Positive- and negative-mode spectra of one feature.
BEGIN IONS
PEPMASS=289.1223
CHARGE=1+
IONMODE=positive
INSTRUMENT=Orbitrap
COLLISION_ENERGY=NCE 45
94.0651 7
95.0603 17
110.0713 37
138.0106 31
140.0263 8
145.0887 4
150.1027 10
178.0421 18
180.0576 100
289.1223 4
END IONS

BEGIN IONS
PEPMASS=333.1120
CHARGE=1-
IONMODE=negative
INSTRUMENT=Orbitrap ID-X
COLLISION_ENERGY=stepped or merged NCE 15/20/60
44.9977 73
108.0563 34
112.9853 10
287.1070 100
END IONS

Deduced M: 288.1150 from 289.1223 as [M+H]+, 288.1138 from 333.1120 as [M+HCOO]-.
Formula	C15H17ClN4
Fragments	from the [M+HCOO]- precursor, 287.1070 C15H16ClN4-, 108.0563 C5H6N3-
Smiles	Cc1nccc(NC2CCN(c3ccc(Cl)cc3)C2)n1
